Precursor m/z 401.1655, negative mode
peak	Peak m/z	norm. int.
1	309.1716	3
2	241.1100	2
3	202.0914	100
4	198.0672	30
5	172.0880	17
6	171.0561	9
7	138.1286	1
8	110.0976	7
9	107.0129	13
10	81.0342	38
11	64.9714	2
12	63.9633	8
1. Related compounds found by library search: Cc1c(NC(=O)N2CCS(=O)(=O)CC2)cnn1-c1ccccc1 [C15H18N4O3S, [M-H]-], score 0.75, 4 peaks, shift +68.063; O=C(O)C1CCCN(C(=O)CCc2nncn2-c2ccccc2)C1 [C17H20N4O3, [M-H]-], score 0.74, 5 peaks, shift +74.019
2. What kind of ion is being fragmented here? [M-H]-
3. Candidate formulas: C20H26N4O3S (+0.5 ppm), C12H22N10O6 (+1.0 ppm), C15H30O12 (-2.4 ppm), C19H28ClF5O (-5.2 ppm); 123 CHNOPSFCl formulas within 10 ppm
4. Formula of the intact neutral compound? C20H26N4O3S
5. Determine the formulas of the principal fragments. 202.0914 C9H16NO2S-, 198.0672 C11H8N3O-, 172.0880 C10H10N3-, 110.0976 C7H12N-, 63.9633 O2S-
6. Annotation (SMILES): O=C(Nc1cnn(Cc2ccccc2)c1)N1CCS(=O)(=O)C2(CCCCC2)C1
7. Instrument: Bruker timsTOF Pro 2
8. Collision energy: 40 eV
9. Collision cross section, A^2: 202.3
